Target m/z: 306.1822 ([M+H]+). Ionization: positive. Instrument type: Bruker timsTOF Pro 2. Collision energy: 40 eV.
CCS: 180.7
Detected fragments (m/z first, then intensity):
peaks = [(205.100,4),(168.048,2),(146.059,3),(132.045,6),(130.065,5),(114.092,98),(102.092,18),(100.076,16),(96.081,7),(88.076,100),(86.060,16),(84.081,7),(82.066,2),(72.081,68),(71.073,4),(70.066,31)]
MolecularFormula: C16H23N3O3. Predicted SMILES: CN1CCOC(CNCC(O)COc2ccc(C#N)cc2)C1. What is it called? 4-(2-hydroxy-3-{[(4-methylmorpholin-2-yl)methyl]amino}propoxy)benzonitrile.
